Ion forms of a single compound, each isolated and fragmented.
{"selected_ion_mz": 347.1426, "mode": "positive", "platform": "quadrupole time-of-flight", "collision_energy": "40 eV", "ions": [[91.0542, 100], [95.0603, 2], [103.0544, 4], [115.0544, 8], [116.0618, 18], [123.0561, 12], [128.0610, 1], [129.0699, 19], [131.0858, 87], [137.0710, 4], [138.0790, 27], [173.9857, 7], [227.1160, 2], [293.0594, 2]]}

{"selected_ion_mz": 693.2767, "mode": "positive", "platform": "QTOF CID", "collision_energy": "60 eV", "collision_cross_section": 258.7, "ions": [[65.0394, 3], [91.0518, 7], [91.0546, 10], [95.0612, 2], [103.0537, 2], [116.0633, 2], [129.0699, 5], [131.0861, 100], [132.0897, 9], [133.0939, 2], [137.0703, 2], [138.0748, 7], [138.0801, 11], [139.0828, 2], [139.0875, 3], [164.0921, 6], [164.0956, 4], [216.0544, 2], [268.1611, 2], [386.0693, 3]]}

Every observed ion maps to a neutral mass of 346.1353 from 347.1426 as [M+H]+, 346.1347 from 693.2767 as [2M+H]+.
Question: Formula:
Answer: C18H22N2O3S
Question: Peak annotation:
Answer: from the [2M+H]+ precursor, 164.0956 C9H12N2O+, 138.0801 C7H10N2O+, 131.0861 C10H11+, 129.0699 C10H9+, 91.0546 C7H7+
Question: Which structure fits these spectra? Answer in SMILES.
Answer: COc1cc(NC2CC(c3ccccc3)C2)ccc1NS(C)(=O)=O
